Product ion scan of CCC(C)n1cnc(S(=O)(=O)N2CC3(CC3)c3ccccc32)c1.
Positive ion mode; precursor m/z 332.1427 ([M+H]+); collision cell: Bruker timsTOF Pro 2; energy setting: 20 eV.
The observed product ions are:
145.0889 1000 <C10H11N+>
332.1432 468 <C17H22N3O2S+>
117.0577 444 <C8H7N+>
144.0811 404 <C10H10N+>
130.0655 121 <C9H8N+>
276.0807 121 <C13H14N3O2S+>
171.0592 89 <C7H11N2OS+>
125.1077 34 <C7H13N2+>
Collision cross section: 174.7
